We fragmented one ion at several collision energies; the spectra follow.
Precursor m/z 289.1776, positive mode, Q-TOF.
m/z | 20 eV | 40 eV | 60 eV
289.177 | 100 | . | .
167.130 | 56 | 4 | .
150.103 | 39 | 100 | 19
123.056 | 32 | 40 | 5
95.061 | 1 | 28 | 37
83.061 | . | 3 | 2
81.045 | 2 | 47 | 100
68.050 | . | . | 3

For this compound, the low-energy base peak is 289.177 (C14H21N6O+) and the high-energy base peak is 81.045 (C4H5N2+).
Q: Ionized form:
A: [M+H]+
Q: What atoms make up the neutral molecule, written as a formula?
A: C14H20N6O
Q: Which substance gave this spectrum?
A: N-{2-ethyl-5H,6H,7H,8H-[1,2,4]triazolo[1,5-a]pyridin-8-yl}-3-(1H-imidazol-4-yl)propanamide
Q: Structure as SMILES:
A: C(=O)(CCc1c[nH]cn1)NC1CCCn2nc(CC)nc21
